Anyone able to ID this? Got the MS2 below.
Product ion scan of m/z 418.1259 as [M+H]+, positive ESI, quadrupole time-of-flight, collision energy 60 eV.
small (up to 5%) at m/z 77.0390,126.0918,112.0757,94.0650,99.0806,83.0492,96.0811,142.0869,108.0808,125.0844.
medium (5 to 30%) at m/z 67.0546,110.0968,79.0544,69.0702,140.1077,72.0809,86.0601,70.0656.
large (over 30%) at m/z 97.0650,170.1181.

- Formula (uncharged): C17H19ClF3N5O2
- Proposed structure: FC(F)(F)c1cc(Cl)ccc1-n1nnnc1CN1CCOC2(CCOCC2)C1
- Compound: 4-({1-[4-chloro-2-(trifluoromethyl)phenyl]-1H-1,2,3,4-tetrazol-5-yl}methyl)-1,9-dioxa-4-azaspiro[5.5]undecane
